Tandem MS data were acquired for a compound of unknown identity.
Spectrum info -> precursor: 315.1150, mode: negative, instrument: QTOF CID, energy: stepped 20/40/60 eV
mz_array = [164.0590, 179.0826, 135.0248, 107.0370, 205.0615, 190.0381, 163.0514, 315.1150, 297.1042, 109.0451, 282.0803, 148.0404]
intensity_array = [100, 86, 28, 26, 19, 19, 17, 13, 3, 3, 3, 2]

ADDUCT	[M-H]-
FORMULA	C17H17FN2O3
NAME	2-[2-(4-fluorophenyl)acetamido]-5-methoxy-N-methylbenzamide
SMILES	CNC(=O)c1cc(OC)ccc1NC(=O)Cc1ccc(F)cc1
